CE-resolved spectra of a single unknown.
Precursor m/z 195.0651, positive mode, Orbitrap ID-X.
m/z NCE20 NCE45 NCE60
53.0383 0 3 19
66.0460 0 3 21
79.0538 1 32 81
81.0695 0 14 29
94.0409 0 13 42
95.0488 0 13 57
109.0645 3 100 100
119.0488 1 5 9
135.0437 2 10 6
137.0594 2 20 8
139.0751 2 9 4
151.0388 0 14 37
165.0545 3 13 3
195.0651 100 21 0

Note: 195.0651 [C10H11O4+] is the top peak at low CE, replaced by 109.0645 [C7H9O+] once the energy is high.
{"adduct": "[M+H]+", "fragments": "165.0545 C9H9O3+, 151.0388 C8H7O3+, 137.0594 C8H9O2+, 109.0645 C7H9O+, 95.0488 C6H7O+, 94.0409 C6H6O+, 79.0538 C6H7+", "formula": "C10H10O4", "class": "Isocoumarans", "name": "5,7-Dimethoxyphthalide", "smiles": "COc1cc2c(c(OC)c1)C(=O)OC2", "reported_from": "Helichrysum italicum"}
